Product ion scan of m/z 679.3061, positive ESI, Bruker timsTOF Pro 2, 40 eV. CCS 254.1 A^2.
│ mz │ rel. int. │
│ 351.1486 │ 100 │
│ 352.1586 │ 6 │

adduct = [2M+Na]+
formula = C19H21FN2O2
